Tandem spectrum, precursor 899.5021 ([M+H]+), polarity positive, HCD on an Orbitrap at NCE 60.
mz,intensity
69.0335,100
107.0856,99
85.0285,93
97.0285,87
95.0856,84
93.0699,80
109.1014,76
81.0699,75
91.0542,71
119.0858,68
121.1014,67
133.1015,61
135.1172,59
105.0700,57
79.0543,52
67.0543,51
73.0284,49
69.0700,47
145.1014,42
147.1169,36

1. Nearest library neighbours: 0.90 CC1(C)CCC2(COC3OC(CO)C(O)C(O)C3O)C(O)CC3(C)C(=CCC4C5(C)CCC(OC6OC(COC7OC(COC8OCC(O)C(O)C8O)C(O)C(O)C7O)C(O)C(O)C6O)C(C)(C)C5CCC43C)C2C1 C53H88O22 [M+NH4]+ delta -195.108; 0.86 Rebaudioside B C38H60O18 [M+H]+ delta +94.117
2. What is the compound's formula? C46H74O17
3. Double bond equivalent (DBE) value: 10
4. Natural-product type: Terpenoids > Triterpenoids
5. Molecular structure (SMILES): CC(C)=CC1COC23CC4(CO2)C(CCC2C5(C)CCC(OC6OCC(O)C(OC7OC(CO)C(O)C(O)C7O)C6OC6OC(CO)C(O)C6O)C(C)(C)C5CCC24C)C3C1(C)O
6. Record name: Bacopasaponin C
7. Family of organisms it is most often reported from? Plantaginaceae
